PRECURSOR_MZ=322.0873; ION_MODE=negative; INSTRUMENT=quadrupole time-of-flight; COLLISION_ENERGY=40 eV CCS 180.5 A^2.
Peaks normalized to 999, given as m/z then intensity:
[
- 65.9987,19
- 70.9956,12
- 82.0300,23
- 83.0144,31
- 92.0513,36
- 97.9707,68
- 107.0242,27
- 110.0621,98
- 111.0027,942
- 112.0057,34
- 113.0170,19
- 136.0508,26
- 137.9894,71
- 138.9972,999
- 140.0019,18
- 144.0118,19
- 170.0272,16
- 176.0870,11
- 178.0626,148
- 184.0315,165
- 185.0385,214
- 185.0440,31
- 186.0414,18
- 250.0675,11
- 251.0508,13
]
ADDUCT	[M-H]-
NEUTRAL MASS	323.0940
FORMULA	C14H17N3O4S
SMILES	c1(NC(=O)c2c(CC)noc2C)nc(C)c(C(=O)OCC)s1
